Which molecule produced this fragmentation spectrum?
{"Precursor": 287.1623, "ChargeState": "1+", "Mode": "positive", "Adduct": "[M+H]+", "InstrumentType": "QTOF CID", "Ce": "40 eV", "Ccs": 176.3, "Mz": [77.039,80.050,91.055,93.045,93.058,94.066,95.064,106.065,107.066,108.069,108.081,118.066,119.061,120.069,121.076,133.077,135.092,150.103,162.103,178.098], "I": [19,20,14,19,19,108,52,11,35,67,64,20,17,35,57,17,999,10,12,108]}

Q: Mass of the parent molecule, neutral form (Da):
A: 286.1542
Q: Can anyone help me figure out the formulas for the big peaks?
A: 178.098 C9H12N3O+; 135.092 C8H11N2+; 121.076 C7H9N2+; 120.069 C7H8N2+; 108.081 C7H10N+; 108.069 C6H8N2+; 94.066 C6H8N+
Q: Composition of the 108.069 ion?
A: C6H8N2+
Q: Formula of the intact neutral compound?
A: C14H18N6O
Q: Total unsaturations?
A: 9
Q: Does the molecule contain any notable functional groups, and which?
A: amide, pyrazole
Q: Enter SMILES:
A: Cn1cc2c(n1)CCCC2NC(=O)c1cn(C2CC2)nn1
